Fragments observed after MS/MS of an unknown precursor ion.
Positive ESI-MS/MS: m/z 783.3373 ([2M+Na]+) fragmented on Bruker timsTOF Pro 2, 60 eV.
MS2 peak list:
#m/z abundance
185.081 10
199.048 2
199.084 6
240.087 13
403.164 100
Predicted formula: C22H24N2O4
Annotated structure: CC1(C)Cc2cccc(OCC(=O)Nc3ccccc3N3CCCC3=O)c2O1
